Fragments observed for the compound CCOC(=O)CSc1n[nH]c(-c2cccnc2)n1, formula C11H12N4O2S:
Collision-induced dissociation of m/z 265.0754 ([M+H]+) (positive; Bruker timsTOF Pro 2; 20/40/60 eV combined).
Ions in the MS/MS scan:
# m/z, rel. int. %
78.0345, 3
79.0424, 18
91.0422, 3
92.0501, 2
104.0374, 4
105.0454, 83
118.0532, 3
119.0605, 4
123.0142, 14
149.0173, 7
150.0250, 14
178.0313, 35
191.0388, 6
219.0340, 12
237.0448, 42
265.0762, 100
